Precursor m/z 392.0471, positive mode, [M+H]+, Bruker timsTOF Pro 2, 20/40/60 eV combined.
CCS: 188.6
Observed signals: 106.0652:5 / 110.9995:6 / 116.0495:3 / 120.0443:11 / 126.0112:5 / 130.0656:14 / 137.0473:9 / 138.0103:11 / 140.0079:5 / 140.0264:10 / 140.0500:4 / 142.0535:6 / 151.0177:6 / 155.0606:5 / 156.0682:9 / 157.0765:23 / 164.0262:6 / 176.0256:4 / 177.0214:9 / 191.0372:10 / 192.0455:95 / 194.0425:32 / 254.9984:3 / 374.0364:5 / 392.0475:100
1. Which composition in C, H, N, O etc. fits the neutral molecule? C17H14ClN3O4S
2. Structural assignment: Cc1c(S(=O)(=O)Nc2ccc(C(=O)O)cc2)cnn1-c1ccccc1Cl
